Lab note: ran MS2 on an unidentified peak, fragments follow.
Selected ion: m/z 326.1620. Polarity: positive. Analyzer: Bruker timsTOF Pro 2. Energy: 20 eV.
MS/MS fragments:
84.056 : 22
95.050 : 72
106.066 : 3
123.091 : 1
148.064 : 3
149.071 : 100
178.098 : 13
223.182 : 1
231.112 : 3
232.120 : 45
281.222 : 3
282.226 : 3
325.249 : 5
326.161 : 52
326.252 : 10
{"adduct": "[M+H]+", "neutral_mass": "325.1539", "formula": "C17H19N5O2", "smiles": "Cc1ccc(Cn2nccc2NC(=O)NC(C)c2ccncc2)o1", "name": "3-{1-[(5-methylfuran-2-yl)methyl]-1H-pyrazol-5-yl}-1-[1-(pyridin-4-yl)ethyl]urea"}
